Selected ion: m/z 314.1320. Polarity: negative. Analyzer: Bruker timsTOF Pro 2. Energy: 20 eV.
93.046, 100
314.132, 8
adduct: [M-H]-
neutral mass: 315.1383
formula: C17H18FN3O2
rdbe: 10
smiles: O=C(NCC1CCOC1c1ccc(F)cc1)Nc1ccncc1
